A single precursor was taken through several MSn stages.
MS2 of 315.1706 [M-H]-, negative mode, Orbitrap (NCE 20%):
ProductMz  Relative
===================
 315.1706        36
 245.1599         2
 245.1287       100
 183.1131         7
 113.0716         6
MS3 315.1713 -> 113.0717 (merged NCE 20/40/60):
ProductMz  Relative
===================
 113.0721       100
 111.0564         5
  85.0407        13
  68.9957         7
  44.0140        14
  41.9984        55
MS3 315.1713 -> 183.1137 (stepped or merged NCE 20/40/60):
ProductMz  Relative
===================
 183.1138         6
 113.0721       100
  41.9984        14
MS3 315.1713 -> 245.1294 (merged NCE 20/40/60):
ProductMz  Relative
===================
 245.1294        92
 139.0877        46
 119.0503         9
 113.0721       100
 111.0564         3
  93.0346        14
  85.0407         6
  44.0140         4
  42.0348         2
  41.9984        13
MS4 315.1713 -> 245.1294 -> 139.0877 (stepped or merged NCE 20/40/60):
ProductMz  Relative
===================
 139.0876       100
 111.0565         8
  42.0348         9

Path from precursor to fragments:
C18H23N2O3- -(C13H14O2)-> C5H9N2O-
C18H23N2O3- -(C9H8O)-> C9H15N2O2-
C18H23N2O3- -(C4H6O)-> C14H17N2O2- -(C7H6O)-> C7H11N2O-
formula	C18H24N2O3
smiles	CCCC(=O)N1CCCC1C(=O)NC1COc2ccccc2C1
